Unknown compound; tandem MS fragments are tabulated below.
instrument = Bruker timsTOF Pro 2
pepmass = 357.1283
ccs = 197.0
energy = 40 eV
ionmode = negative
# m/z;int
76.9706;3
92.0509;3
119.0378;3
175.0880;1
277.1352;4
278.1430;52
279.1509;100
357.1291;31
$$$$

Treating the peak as [M-H]- leaves a neutral of 357.1283 + 1.0073 = 358.1356 Da.
92 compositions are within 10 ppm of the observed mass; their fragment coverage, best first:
C19H22N2O3S +1.3 ppm, 100%
C16H23FN2O4S -1.9 ppm, 100%
C9H20F2N8O3S +2.4 ppm, 100%
Rather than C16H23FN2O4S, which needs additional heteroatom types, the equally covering C19H22N2O3S is selected (+1.3 ppm, RDBE 10).
Peak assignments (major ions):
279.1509 C18H19N2O-, loss of CH2O2S
278.1430 C18H18N2O-, loss of CH3O2S
277.1352 C18H17N2O-, loss of CH4O2S
119.0378 C7H5NO-, loss of C12H16NO2S
Substructure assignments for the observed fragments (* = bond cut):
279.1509 *Nc1ccc(C(=O)N2CCC(c3ccccc3)C2C)cc1
278.1430 *Nc1ccc(C(=O)N2CCC(c3ccccc3)C2C)cc1
277.1352 *Nc1ccc(C(=O)N2CCC(c3ccccc3)C2C)cc1
119.0378 *Nc1ccc(C(*)=O)cc1
Identified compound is N-[4-(2-methyl-3-phenylpyrrolidine-1-carbonyl)phenyl]methanesulfonamide; C19H22N2O3S; c1cc(NS(C)(=O)=O)ccc1C(=O)N1CCC(c2ccccc2)C1C
The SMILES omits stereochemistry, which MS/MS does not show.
